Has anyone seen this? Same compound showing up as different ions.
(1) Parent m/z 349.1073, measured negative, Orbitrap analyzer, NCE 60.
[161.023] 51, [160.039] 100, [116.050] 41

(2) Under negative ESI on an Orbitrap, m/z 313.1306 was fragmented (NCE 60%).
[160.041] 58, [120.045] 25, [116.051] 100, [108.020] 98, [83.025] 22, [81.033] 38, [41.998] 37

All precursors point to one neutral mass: 314.1379 from 349.1073 as [M+Cl]-; 314.1379 from 313.1306 as [M-H]-.
- Top-ranked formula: C16H18N4O3
- What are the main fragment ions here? from the [M+Cl]- precursor, 116.050 C8H6N-
- Enter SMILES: C1CC(n2cc(NC(=O)CNC(=O)c3ccccc3)cn2)CO1
